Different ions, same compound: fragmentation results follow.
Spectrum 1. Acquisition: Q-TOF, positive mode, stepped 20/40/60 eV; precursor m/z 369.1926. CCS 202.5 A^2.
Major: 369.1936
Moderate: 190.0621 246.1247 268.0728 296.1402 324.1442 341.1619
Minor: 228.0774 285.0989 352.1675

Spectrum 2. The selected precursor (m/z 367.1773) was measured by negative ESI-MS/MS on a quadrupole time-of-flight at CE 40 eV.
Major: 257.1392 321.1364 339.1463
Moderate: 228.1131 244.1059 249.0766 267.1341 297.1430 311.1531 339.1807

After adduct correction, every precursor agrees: 368.1853 from 369.1926 as [M+H]+, 368.1846 from 367.1773 as [M-H]-.
formula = C20H24N4O3
fragments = from the [M+H]+ precursor, 341.1619 C18H21N4O3+, 296.1402 C17H18N3O2+, 268.0728 C14H10N3O3+, 246.1247 C13H16N3O2+, 190.0621 C9H8N3O2+
smiles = NC(=O)c1ccc(NC(=O)c2coc(C3CCC3)n2)cc1N1CCCCC1
